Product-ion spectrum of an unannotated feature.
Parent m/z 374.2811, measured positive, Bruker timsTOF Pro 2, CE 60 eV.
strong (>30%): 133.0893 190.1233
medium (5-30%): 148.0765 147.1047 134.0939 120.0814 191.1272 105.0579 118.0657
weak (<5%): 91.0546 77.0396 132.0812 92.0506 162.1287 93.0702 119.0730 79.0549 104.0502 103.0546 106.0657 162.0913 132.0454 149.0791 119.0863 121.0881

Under [M+H]+, neutral M equals 374.2811 - 1.0073 = 373.2738 Da.
Mass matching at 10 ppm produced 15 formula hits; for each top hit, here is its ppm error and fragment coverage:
C22H35N3O2 +2.4 ppm, 89%
C27H35N -8.4 ppm, 52%
C18H31N9 +9.6 ppm, 53%
m/z 148.0765: C9H10NO+ (C22H35N3O2); unassigned (C18H31N9).
Best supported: C22H35N3O2, mass error +2.4 ppm, RDBE 7.
Interpreting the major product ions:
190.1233 C12H16NO+, loss of C10H20N2O
148.0765 C9H10NO+, loss of C13H26N2O
147.1047 C10H13N+, loss of C12H23N2O2
133.0893 C9H11N+, loss of C13H25N2O2
120.0814 C8H10N+, loss of C14H26N2O2
118.0657 C8H8N+, loss of C14H28N2O2
105.0579 C7H7N+, loss of C15H29N2O2
91.0546 C7H7+, loss of C15H29N3O2
77.0396 C6H5+, loss of C16H31N3O2; phenyl
Candidate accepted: CCCN(CC)c1ccc(C(=O)N2CCN(CC3CCOCC3)CC2)cc1, C22H35N3O2.
